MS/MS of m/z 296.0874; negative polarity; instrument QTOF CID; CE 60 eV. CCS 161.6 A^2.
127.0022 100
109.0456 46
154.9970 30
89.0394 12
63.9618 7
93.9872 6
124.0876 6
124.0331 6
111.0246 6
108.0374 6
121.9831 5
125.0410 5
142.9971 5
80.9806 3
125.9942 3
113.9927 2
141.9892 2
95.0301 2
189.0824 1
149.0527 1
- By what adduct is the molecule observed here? [M-H]-
- Monoisotopic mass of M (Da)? 297.0947
- Which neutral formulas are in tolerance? C13H16FN3O2S (-0.2 ppm), C12H18ClF2NO3 (+1.2 ppm), C13H19N3OS2 (-7.7 ppm), C17H16NO2P (+9.5 ppm); 34 CHNOPSFCl formulas within 10 ppm
- Which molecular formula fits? C13H16FN3O2S
- What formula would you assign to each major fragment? 154.9970 C7H4FOS-, 142.9971 C6H4FOS-, 127.0022 C6H4FS-, 124.0876 C6H10N3-, 109.0456 C7H6F-, 108.0374 C7H5F-, 89.0394 C7H5-, 63.9618 O2S-
- Detected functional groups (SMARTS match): sulfonamide, benzene ring, pyrazole, aryl fluoride
- What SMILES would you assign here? Cc1nn(C)c(NS(=O)(=O)c2ccc(F)cc2C)c1C
- Putative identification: 4-fluoro-2-methyl-N-(1,3,4-trimethyl-1H-pyrazol-5-yl)benzene-1-sulfonamide
